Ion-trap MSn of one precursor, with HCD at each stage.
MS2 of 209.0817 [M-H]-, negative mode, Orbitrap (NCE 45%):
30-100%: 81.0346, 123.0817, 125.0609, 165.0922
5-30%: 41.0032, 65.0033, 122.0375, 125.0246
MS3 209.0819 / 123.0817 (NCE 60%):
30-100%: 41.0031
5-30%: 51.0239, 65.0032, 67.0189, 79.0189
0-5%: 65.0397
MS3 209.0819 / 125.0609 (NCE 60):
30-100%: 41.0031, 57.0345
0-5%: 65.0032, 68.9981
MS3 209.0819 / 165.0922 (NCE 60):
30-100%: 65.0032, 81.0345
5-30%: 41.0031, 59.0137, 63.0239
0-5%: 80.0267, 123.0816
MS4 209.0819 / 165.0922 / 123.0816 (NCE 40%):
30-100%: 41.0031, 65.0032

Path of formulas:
C11H13O4-, minus C4H4O2 gives C7H9O2-
C11H13O4-, minus CO2 gives C10H13O2-, minus C2H2O gives C8H11O-
From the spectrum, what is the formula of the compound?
C11H14O4
Likely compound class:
Carbonyl compounds
Any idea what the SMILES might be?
CC(C)CC(=O)c1c(O)cc(O)cc1O
Record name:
phlorisovalerophenone
